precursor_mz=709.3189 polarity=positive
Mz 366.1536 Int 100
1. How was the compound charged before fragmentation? [2M+Na]+
2. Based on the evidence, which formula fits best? C17H21N5O3
3. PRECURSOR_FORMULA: C34H42N10NaO6+
4. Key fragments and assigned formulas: 366.1536 C17H21N5NaO3+
5. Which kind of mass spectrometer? Bruker timsTOF Pro 2
6. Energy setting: 40 eV
7. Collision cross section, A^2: 270.4
